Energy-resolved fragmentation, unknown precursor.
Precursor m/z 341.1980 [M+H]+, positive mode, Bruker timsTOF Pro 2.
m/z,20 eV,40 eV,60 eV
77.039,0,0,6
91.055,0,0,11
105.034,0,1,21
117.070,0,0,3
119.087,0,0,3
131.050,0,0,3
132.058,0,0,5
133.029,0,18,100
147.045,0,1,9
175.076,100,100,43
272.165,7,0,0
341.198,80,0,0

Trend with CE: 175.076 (C11H11O2+) dominant early, 133.029 (C8H5O2+) dominant late.
Formula	C19H24N4O2
Smiles	CC1(C)COc2c(C(=O)N3CCCC(Cn4cncn4)C3)cccc21
